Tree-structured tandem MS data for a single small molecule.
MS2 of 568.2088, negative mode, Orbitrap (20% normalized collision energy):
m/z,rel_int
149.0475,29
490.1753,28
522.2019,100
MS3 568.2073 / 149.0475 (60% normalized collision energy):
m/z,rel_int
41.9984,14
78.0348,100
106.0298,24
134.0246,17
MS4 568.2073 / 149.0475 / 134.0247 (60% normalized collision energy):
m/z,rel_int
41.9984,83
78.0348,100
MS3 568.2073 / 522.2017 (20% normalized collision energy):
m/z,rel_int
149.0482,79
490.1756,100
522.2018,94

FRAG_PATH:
C32H30N3O7-, minus C24H23N2O5 gives C8H7NO2-, minus CH3 gives C7H4NO2-
C32H30N3O7-, minus CH2O2 gives C31H28N3O5-
- Identify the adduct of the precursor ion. [M+HCOO]-
- What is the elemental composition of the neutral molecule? C31H29N3O5
- Inferred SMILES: COc1ccc(C2Nc3cccc(O)c3C(=O)N2Cc2ccccc2)cc1COc1ccc(NC(C)=O)cc1
